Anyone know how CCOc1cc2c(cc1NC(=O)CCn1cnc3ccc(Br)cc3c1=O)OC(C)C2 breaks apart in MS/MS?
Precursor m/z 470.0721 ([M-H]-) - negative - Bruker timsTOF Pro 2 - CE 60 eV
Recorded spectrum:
{78.919 17% (Br-); 143.024 6% (C8H3N2O-); 222.951 100% (C8H4BrN2O-)}
Collision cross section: 210.2
